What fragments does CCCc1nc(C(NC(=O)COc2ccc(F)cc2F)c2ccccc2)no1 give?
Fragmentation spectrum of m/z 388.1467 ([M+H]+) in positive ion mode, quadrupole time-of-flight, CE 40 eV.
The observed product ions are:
less abundant [5–30 %]:
77.0387 [C6H5+]	91.0545 [C7H7+]	102.0465	104.0499 [C7H6N+]	106.0656 [C7H8N+]	117.0572 [C8H7N+]	118.0654 [C8H8N+]	143.0308 [C7H5F2O+]	201.1028 [C12H13N2O+]
abundant [> 30 %]:
131.0609 [C8H7N2+]	132.0448 [C8H6NO+]	159.0559
